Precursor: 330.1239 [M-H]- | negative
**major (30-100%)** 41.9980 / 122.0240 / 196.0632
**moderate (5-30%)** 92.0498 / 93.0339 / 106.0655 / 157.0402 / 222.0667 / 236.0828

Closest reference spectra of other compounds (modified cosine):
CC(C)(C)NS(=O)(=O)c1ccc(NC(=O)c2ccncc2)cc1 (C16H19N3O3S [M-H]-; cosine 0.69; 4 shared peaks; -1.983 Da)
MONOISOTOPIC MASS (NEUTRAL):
331.1321
What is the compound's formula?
C20H17N3O2
Notable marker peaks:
41.9980 = cyanate
Molecular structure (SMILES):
c1cc(NC(=O)c2ccncc2)ccc1C(=O)N(C)c1ccccc1
Instrument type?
Orbitrap ID-X
CE:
NCE 60%
